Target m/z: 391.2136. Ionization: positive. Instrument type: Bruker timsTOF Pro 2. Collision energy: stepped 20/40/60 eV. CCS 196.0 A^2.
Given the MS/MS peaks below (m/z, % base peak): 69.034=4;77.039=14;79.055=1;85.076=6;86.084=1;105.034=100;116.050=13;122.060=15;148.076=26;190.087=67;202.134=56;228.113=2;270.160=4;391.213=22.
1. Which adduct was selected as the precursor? [M+H]+
2. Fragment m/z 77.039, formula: C6H5+
3. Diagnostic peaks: 105.034 = benzoyl, 77.039 = phenyl
4. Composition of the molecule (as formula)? C23H26N4O2
5. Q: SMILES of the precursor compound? O=C(NC(C)CC(=O)N1CCN(Cc2ccc(C#N)cc2)CC1)c1ccccc1
6. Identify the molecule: N-(4-{4-[(4-cyanophenyl)methyl]piperazin-1-yl}-4-oxobutan-2-yl)benzamide
